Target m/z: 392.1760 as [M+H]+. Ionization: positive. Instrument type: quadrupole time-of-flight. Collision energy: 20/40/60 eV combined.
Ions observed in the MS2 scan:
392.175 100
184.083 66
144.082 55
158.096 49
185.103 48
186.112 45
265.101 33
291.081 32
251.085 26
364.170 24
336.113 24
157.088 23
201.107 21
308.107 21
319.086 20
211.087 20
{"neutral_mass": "391.1678", "precursor_ion": "C18H26N5O3S+", "formula": "C18H25N5O3S", "rdbe": "9", "groups": "amide; sulfonamide; benzene ring", "smiles": "CCC(C)NC(=O)c1nnn(-c2cccc3c2CCN(S(C)(=O)=O)C3)c1C"}
